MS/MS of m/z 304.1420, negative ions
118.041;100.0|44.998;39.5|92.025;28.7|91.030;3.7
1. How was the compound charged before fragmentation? [M+HCOO]-
2. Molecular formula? C13H17N5O
3. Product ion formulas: 118.041 C6H4N3-
4. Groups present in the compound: amide, secondary amine, piperidine, imidazole, pyrimidine
5. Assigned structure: CC1NCCCC1NC(=O)c1cnc2nccn2c1
6. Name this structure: rac-N-[(2R,3R)-2-methylpiperidin-3-yl]imidazo[1,2-a]pyrimidine-6-carboxamide
7. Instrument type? Orbitrap ID-X
8. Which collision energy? NCE 60%
